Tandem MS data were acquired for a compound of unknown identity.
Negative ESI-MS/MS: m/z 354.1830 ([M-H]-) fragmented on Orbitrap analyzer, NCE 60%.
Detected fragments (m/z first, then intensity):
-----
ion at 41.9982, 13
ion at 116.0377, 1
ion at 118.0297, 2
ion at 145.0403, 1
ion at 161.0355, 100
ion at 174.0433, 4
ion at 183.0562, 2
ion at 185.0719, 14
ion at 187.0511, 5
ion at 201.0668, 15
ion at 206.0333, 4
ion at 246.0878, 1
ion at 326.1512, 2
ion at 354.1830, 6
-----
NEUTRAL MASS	355.1896
PRECURSOR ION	C20H24N3O3-
FRAGMENTS	201.0668 C11H9N2O2-; 185.0719 C11H9N2O-; 161.0355 C8H5N2O2-
DIAGNOSTIC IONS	41.9982 = cyanate
FORMULA	C20H25N3O3
RDBE	10
GROUPS	amide; benzene ring; pyrimidine
SMILES	O=C(CCCn1c(=O)[nH]c2ccccc2c1=O)NCCC1=CCCCC1
